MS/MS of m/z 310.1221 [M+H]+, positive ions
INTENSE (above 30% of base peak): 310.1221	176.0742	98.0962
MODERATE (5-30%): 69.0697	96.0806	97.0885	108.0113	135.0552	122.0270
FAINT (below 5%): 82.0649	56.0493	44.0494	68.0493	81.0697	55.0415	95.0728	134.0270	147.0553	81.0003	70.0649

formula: C14H19N3O3S
smiles: CS(=O)(=O)N1CCC(CNc2nc3ccccc3o2)CC1
instrument: Orbitrap ID-X
collision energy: NCE 20/45/60 merged
